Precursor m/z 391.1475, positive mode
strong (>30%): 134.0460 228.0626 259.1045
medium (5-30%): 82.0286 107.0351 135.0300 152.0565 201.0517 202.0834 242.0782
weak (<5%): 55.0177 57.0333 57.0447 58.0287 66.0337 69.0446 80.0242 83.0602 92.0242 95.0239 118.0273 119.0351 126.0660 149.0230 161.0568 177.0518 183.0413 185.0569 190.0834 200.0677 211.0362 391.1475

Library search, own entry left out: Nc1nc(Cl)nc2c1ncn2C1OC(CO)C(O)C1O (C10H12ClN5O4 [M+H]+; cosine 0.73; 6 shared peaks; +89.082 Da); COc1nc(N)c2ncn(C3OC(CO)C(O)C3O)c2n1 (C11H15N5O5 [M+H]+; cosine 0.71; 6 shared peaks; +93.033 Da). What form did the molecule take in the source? [M+H]+. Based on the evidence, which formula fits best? C15H18N8O5. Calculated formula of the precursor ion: C15H19N8O5+. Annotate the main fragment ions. 259.1045 C10H11N8O+; 242.0782 C10H8N7O+; 228.0626 C9H6N7O+; 211.0362 C9H3N6O+; 202.0834 C8H8N7+; 200.0677 C8H6N7+; 134.0460 C5H4N5+; 58.0287 C2H4NO+. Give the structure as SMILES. CNC(=O)c1cnn(-c2nc(N)c3ncn(C4OC(CO)C(O)C4O)c3n2)c1. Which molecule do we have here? Regadenoson. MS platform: Orbitrap ID-X, MSn scans merged into one pseudo-MS2. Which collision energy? stepped or merged NCE 20/30/40/60.
